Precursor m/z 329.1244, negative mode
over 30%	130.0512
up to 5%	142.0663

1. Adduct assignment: [M-H]-
2. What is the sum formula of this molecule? C16H18N4O4
3. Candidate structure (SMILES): Cc1c(CC(=O)N2CCOC(C(=O)O)C2)nnn1-c1ccccc1
4. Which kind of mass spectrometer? Bruker timsTOF Pro 2
5. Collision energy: 40 eV
6. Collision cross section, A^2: 174.0
